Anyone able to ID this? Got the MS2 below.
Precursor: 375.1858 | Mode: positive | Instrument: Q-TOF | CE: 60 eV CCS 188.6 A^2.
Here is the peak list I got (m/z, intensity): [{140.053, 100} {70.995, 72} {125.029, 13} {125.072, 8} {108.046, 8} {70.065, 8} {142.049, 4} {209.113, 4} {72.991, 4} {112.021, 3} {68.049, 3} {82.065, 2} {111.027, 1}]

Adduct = [M+H]+
Neutral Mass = 374.1776
Diagnostic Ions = 70.065 = pyrrolinium (proline/pyrrolidine immonium)
Formula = C19H26N4O2S
Groups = amide, tertiary amine, pyridine, pyrrolidine, thiazole
Smiles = n1c(CN2CCC(Oc3ccnc(CNC(C)=O)c3)C2)csc1CCC
